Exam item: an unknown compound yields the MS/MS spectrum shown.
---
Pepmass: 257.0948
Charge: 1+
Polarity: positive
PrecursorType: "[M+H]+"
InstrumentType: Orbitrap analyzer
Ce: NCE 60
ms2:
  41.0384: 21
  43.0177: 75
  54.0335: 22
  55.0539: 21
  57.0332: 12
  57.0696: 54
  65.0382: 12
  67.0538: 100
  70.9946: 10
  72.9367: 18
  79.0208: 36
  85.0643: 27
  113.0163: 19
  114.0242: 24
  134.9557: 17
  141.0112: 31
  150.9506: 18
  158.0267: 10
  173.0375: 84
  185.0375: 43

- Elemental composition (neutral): C11H16N2O3S
- Suggested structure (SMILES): COC(=O)c1sc(NCC2CCCO2)nc1C
